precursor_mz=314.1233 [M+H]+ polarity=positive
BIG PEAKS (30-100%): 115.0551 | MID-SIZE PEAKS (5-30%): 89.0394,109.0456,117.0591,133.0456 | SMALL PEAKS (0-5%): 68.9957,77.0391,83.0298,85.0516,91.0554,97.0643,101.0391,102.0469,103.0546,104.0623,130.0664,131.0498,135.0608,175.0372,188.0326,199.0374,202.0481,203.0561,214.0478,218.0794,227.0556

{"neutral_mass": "313.1150", "formula": "C13H14F3N5O", "groups": "secondary amine, benzene ring, trifluoromethyl", "smiles": "FC(F)(F)Oc1cccc(C2(NCc3nnn(C)n3)CC2)c1", "instrument": "Bruker timsTOF Pro 2", "collision_energy": "60 eV"}
